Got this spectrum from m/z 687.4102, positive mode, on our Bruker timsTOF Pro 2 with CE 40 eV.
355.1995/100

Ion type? [2M+Na]+. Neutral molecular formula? C19H28N2O3. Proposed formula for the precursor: C38H56N4NaO6+.
